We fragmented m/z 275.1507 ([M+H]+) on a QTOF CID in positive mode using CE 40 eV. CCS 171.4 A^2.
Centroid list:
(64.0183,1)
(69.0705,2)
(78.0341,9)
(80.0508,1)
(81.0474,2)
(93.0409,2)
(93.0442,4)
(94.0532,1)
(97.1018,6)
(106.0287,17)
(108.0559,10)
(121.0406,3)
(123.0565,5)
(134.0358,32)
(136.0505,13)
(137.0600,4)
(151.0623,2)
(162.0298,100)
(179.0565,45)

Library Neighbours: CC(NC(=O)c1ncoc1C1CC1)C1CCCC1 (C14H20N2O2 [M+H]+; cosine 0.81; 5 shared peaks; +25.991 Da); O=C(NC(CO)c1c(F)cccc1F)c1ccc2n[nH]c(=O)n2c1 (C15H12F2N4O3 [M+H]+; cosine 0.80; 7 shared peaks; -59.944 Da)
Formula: C14H18N4O2
Smiles: O=C(NCC1CCCCC1)c1ccc2n[nH]c(=O)n2c1
Name: N-(cyclohexylmethyl)-3-oxo-2H,3H-[1,2,4]triazolo[4,3-a]pyridine-6-carboxamide
